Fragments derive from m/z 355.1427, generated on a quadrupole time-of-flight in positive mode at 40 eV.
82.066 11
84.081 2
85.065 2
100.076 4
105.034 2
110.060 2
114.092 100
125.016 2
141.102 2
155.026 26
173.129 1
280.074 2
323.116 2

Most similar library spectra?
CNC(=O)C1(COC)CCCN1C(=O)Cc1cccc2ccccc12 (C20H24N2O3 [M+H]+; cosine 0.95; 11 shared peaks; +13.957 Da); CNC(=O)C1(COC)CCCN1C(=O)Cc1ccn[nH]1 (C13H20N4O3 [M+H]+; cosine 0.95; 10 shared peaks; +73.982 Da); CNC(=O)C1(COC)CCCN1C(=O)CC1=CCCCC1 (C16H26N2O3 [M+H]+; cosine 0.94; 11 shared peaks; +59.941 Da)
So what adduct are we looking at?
[M+H]+
Neutral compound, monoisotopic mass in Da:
354.1346
Candidate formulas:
C15H22N4O4S (-2.1 ppm), C17H23ClN2O4 (+2.2 ppm), C15H19F5N2O2 (-3.5 ppm), C12H21ClF2N6O2 (-8.0 ppm), C13H24F5O3P (-8.2 ppm); 77 CHNOPSFCl formulas within 10 ppm
Formula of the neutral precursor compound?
C17H23ClN2O4
Which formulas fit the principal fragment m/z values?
155.026 C8H8ClO+, 114.092 C6H12NO+, 82.066 C5H8N+
Determine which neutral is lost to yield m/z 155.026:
C9H16N2O3
Structure, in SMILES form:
CNC(=O)C1(COC)CCCN1C(=O)Cc1cccc(OC)c1Cl
Name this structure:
1-[2-(2-chloro-3-methoxyphenyl)acetyl]-2-(methoxymethyl)-N-methylpyrrolidine-2-carboxamide
